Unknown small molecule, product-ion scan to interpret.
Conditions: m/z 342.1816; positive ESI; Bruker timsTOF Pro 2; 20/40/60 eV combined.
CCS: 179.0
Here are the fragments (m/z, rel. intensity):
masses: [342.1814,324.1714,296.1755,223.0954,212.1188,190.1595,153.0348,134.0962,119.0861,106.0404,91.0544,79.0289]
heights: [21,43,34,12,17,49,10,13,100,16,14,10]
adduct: [M+H]+
formula: C19H23N3O3
name: 5-{[(2,6-dimethylphenyl)methyl](2-methylpropyl)carbamoyl}pyrazine-2-carboxylic acid
smiles: Cc1cccc(C)c1CN(CC(C)C)C(=O)c1cnc(C(=O)O)cn1
